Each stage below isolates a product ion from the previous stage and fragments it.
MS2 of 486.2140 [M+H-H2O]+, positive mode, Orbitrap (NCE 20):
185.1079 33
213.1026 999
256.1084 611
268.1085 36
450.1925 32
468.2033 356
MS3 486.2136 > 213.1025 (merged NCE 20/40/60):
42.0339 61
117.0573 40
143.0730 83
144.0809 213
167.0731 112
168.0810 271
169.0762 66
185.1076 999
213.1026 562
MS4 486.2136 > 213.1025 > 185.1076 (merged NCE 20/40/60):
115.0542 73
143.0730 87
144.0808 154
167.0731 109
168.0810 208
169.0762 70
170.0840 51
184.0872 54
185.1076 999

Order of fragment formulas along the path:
C27H28N5O4+ -(C14H15N3O3)-> C13H13N2O+ -(CO)-> C12H13N2+
Q: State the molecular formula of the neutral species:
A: C27H29N5O5
Q: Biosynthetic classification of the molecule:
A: Alkaloids / Anthranilic acid alkaloids
Q: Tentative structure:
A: N12C(=O)C(C)(C)NC1C(O)(CC1C(=O)NC(O)(C(C)C)c3nc4ccccc4c(=O)n31)c1ccccc12
Q: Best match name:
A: Scequinadoline I
